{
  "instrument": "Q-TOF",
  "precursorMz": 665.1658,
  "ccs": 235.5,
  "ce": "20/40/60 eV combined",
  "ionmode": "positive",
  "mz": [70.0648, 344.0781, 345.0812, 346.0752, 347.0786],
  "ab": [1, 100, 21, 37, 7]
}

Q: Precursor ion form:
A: [2M+Na]+
Q: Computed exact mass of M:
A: 321.0880
Q: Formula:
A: C15H16ClN3O3
Q: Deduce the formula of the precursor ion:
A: C30H32Cl2N6NaO6+
Q: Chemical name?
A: 3-(4-chlorophenoxy)-1-[2-(1,2,4-oxadiazol-3-yl)pyrrolidin-1-yl]propan-1-one
Q: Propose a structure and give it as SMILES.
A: O=C(CCOc1ccc(Cl)cc1)N1CCCC1c1ncon1
